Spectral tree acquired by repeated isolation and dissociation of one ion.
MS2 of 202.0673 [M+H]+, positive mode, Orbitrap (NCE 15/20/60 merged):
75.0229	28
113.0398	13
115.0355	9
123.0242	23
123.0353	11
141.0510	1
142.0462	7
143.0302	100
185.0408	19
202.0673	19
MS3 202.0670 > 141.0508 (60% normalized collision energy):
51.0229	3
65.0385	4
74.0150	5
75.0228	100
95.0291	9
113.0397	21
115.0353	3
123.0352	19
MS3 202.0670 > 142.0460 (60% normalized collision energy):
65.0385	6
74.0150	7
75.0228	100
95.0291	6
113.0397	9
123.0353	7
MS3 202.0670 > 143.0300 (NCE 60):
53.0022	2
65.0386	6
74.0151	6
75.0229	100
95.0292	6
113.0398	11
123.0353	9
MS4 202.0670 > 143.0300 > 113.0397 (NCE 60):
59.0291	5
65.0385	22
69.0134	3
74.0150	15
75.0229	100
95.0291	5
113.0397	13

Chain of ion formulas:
C9H10F2NO2+ -(CH3NO2)-> C8H7F2+
C9H10F2NO2+ -(C2H4O2)-> C7H6F2N+
C9H10F2NO2+ -(C2H5NO)-> C7H5F2O+
1. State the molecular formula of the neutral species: C9H9F2NO2
2. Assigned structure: NC(CC(=O)O)c1c(F)cccc1F
3. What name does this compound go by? (3R)-3-amino-3-(2,6-difluorophenyl)propanoic acid
